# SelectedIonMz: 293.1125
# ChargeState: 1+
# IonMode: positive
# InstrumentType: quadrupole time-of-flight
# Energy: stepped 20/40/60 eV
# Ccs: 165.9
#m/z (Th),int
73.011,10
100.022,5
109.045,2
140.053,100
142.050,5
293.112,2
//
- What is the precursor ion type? [M+H]+
- Which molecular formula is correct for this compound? C15H17FN2OS
- What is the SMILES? Cc1cnc(C(C)(C)NC(=O)Cc2ccc(F)cc2)s1
